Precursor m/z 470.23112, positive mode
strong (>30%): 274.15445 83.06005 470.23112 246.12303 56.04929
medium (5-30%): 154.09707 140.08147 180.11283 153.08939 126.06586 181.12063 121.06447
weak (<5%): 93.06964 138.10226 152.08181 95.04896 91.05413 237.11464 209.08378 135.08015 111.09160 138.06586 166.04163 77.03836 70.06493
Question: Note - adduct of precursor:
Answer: [M+H]+
Question: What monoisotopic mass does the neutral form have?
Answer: 469.2245
Question: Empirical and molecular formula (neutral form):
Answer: C25H32ClN5O2
Question: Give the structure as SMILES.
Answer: CCc1nn(CCCN2CCN(c3cccc(Cl)c3)CC2)c(=O)n1CCOc1ccccc1
Question: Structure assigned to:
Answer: nefazodone
Question: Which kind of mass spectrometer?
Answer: Orbitrap ID-X
Question: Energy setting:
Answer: stepped or merged NCE 20/45/60
